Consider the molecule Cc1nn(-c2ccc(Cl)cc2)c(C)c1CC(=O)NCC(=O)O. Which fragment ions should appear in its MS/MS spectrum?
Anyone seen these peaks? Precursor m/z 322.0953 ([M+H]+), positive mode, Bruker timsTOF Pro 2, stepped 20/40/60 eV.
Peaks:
<pre>
115.0550 : 45
143.0737 : 120
152.0270 : 60
178.0426 : 136
183.0924 : 35 = C12H11N2+
219.0694 : 790 = C12H12ClN2+
276.0902 : 37 = C14H15ClN3O+
322.0959 : 999 = C15H17ClN3O3+
</pre>
CCS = 178.5
